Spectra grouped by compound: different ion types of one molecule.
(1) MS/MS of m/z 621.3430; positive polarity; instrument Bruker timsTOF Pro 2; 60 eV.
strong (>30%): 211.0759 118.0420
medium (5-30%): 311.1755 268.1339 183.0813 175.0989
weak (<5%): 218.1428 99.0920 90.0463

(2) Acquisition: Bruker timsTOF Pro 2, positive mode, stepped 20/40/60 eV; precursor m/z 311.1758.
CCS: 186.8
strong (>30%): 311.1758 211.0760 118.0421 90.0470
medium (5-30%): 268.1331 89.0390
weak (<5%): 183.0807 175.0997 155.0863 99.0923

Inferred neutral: 310.1679 from 621.3430 as [2M+H]+; 310.1685 from 311.1758 as [M+H]+
1. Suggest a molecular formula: C19H22N2O2
2. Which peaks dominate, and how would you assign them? from the [2M+H]+ precursor, 311.1755 C19H23N2O2+; 268.1339 C17H18NO2+; 211.0759 C14H11O2+; 183.0813 C13H11O+
3. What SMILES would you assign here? O=C(c1ccc(COc2ccccc2)cc1)N1CCCNCC1
